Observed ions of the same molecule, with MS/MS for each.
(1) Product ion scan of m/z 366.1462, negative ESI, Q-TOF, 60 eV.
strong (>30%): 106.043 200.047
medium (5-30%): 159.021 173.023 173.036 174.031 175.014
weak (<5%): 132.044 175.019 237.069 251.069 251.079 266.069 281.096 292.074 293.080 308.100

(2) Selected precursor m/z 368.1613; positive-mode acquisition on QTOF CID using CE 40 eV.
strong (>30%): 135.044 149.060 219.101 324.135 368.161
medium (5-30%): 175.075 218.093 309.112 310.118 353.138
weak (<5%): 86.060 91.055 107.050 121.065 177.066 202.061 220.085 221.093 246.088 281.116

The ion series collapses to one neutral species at 367.1535 from 366.1462 as [M-H]-, 367.1540 from 368.1613 as [M+H]+.
Question: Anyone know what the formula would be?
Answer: C20H21N3O4
Question: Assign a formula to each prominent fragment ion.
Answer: from the [M+H]+ precursor, 353.138 C19H19N3O4+, 324.135 C18H18N3O3+, 218.093 C11H12N3O2+, 149.060 C9H9O2+, 135.044 C8H7O2+
Question: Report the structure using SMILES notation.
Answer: COc1cc(C(=O)Nc2ccc3oc(N4CCOCC4)nc3c2)ccc1C
